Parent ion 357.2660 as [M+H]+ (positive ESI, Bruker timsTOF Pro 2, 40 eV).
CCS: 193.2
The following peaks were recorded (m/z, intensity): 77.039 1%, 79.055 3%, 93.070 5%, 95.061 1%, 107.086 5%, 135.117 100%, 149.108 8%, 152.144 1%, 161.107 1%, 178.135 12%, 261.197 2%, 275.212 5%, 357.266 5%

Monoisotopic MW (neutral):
356.2576
Composition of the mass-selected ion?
C21H33N4O+
Major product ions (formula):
178.135 C10H16N3+, 149.108 C9H13N2+, 135.117 C10H15+
Which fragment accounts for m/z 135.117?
C10H15+
Q: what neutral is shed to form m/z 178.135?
C11H17NO
Anyone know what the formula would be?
C21H32N4O
Double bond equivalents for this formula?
8
Which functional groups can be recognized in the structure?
amide; tertiary amine; piperidine; pyrazole
Structure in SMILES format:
Cn1nccc1C1CCCCN1CC(=O)NC1C2CC3CC(C2)CC1C3
